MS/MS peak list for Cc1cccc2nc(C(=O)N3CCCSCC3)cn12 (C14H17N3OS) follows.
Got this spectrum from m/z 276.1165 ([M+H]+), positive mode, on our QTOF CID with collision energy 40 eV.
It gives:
mz = np.array([159.056, 131.061, 104.050, 177.067])
h = np.array([100, 30, 6, 3])
CCS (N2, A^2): 164.2
